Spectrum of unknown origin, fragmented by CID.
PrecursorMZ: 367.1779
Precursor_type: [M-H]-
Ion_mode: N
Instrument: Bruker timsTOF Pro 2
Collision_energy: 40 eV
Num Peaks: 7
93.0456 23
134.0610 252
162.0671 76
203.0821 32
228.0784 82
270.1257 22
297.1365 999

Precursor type [M-H]-; M(neutral) = 367.1779 + 1.0073 = 368.1852 Da.
Candidate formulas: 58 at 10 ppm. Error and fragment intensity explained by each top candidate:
C20H24N4O3 +0.9 ppm, 100%
C13H24N10OS -1.0 ppm, 100%
C17H25FN4O4 -2.2 ppm, 100%
C15H25ClN8O +3.2 ppm, 100%
C18H29N2O4P -3.6 ppm, 100%
Tie-break: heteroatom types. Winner C20H24N4O3 (+0.9 ppm, RDBE 11); runner-up C13H24N10OS needs more element kinds.
Working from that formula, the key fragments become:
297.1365 C16H17N4O2-, loss of C4H6O
228.0784 C12H10N3O2-, loss of C8H13NO
203.0821 C11H11N2O2-, loss of C9H12N2O
162.0671 C8H8N3O-, loss of C12H15NO2
134.0610 C8H8NO-, loss of C12H15N3O2
Identification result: N-{4-[4-(3-hydroxyphenyl)piperazine-1-carbonyl]pyridin-2-yl}-2-methylpropanamide (C20H24N4O3) with SMILES CC(C)C(=O)Nc1cc(C(=O)N2CCN(c3cccc(O)c3)CC2)ccn1.
